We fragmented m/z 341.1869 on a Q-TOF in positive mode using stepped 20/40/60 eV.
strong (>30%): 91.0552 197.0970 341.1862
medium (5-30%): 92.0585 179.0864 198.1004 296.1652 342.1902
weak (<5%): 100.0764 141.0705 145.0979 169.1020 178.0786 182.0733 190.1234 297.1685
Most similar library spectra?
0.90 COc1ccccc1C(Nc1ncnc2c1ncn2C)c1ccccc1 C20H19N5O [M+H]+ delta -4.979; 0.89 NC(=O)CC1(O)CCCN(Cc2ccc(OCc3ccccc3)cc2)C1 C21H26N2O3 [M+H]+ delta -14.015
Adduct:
[M+H]+
Q: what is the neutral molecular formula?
C20H24N2O3
Fragment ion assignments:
296.1652 C19H22NO2+, 197.0970 C14H13O+, 179.0864 C14H11+, 178.0786 C14H10+, 169.1020 C13H13+, 100.0764 C5H10NO+, 91.0552 C7H7+
Motif-indicating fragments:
91.0552 = benzyl/tropylium
Structure, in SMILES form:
COC1CC(C(N)=O)N(Cc2ccccc2OCc2ccccc2)C1
